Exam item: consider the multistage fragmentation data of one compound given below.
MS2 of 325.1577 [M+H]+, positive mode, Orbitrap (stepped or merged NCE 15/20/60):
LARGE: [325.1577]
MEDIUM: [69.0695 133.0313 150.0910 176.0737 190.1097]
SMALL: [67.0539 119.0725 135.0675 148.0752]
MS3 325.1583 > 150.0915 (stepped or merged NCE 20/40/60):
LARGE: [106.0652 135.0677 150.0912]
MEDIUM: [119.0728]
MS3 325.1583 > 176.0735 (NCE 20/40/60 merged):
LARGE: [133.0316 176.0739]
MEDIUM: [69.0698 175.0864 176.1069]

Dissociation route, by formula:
C16H25N2O3S+ -(C7H13NO2S)-> C9H12NO+
C16H25N2O3S+ -(C9H11NO)-> C7H14NO2S+
FORMULA: C16H24N2O3S
SMILES: COc1cccc(N2CCN(CC3CCS(=O)(=O)C3)CC2)c1
NAME: 3-{[4-(3-methoxyphenyl)piperazin-1-yl]methyl}-1lambda6-thiolane-1,1-dione
